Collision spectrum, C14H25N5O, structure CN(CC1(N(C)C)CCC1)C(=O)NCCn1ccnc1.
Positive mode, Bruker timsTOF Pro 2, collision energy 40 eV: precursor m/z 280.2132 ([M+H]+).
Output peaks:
69.046 3 C3H5N2+
82.066 2 C5H8N+
84.081 58 C5H10N+
96.082 5 C6H10N+
98.097 13 C6H12N+
101.071 4 C4H9N2O+
110.097 2 C7H12N+
112.113 93 C7H14N+
124.076 2 C7H10NO+
138.067 100 C6H8N3O+
139.088 3 C7H11N2O+
167.119 19 C9H15N2O+
